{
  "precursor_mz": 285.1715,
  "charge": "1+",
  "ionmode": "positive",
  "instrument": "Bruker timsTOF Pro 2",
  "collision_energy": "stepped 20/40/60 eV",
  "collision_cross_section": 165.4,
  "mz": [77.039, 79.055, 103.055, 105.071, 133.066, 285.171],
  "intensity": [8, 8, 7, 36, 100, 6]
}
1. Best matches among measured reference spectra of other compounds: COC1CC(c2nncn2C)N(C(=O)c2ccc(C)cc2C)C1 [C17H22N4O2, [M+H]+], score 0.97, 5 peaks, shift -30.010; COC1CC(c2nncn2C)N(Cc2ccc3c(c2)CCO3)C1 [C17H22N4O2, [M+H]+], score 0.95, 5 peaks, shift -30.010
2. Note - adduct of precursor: [M+H]+
3. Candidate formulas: C8H22ClFN8 (+0.8 ppm), C16H20N4O (+1.8 ppm), C10H22F2N4O3 (-6.2 ppm), C9H17FN10 (+7.2 ppm), C12H26ClFN2O2 (-8.7 ppm); 16 CHNOPSFCl formulas within 10 ppm
4. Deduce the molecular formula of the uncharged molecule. C16H20N4O
5. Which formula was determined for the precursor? C16H21N4O+
6. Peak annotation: 133.066 C9H9O+; 105.071 C8H9+; 77.039 C6H5+
7. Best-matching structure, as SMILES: c1(C)ccc(C(=O)N2CCCCC2c2nc[nH]n2)c(C)c1
